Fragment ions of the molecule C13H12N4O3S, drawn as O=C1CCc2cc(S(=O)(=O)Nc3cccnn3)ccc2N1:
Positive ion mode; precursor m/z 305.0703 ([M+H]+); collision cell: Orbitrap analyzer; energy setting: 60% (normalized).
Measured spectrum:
118.0649|1000 [C8H8N+];134.0598|483 [C8H8NO+];162.0549|365;91.0540|319 [C7H7+];146.0599|255 [C9H8NO+];164.0705|217;117.0571|197 [C8H7N+];104.0492|176 [C7H6N+];96.0553|172 [C4H6N3+];174.0663|94;95.0481|70;68.0366|39;106.0649|31 [C7H8N+]
